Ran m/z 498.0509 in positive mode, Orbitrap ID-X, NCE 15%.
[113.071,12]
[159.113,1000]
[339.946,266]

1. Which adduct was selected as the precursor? [M+H]+
2. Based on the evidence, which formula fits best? C19H20IN3O5
3. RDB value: 11
4. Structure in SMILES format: CCOC(=O)N1CCN(C(=O)c2cc(I)ccc2NC(=O)c2ccco2)CC1
